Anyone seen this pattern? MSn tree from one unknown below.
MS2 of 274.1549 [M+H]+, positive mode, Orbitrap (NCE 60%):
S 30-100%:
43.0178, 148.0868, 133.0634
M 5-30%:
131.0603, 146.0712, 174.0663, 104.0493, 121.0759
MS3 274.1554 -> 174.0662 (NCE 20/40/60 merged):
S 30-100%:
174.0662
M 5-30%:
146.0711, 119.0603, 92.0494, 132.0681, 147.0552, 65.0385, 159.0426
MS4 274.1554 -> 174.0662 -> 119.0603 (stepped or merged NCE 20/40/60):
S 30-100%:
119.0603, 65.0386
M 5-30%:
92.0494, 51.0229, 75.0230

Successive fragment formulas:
C15H20N3O2+ -(C6H12O)-> C9H8N3O+ -(C2HNO)-> C7H7N2+
What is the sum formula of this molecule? C15H19N3O2
Structure, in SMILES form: Cc1cc(NC(=O)C2OC(C)CC2C)cc2[nH]ncc12
Structure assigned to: 3,5-dimethyl-N-(4-methyl-1H-indazol-6-yl)oxolane-2-carboxamide
